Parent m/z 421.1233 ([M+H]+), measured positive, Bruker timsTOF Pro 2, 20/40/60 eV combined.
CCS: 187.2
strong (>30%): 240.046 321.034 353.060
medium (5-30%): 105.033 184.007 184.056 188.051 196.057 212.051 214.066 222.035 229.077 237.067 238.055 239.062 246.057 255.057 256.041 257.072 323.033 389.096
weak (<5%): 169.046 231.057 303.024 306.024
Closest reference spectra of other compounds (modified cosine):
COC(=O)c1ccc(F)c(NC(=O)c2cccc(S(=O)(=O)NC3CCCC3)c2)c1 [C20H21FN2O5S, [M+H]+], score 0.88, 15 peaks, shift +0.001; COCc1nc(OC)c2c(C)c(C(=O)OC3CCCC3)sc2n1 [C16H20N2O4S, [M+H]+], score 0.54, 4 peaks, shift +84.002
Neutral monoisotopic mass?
420.1155
From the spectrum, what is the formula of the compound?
C20H21FN2O5S
What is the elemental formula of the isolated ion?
C20H22FN2O5S+
Structural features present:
ester, amide, methoxy, sulfonamide, benzene ring, aryl fluoride
Exam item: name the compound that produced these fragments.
methyl 5-[3-(cyclopentylsulfamoyl)benzamido]-2-fluorobenzoate
What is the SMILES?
COC(=O)c1cc(NC(=O)c2cccc(S(=O)(=O)NC3CCCC3)c2)ccc1F
